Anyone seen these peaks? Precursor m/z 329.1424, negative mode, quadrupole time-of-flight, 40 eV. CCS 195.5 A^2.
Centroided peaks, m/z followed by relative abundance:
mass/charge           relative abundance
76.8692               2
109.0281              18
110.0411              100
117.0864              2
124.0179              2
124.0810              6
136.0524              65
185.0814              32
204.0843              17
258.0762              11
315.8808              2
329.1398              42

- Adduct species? [M-H]-
- If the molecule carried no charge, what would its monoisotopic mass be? 330.1492
- Can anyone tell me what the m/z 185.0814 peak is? C10H9N4-
- what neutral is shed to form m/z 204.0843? C5H7N3O
- Based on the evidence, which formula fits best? C17H19FN4O2
- What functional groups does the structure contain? amide; methoxy; benzene ring; piperidine; aryl fluoride
- Structure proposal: COc1nccnc1N1CCC(C(=O)Nc2cccc(F)c2)CC1
